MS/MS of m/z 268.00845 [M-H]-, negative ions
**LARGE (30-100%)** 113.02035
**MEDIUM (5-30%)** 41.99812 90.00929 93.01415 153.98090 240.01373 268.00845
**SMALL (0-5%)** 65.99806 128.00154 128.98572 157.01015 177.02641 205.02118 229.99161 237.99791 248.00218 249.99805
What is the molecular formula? C11H6ClF2N3O. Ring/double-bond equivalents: 9. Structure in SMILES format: O=C(Nc1cnc(Cl)nc1)c1ccc(F)c(F)c1. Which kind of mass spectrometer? Orbitrap ID-X. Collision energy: NCE 45%.
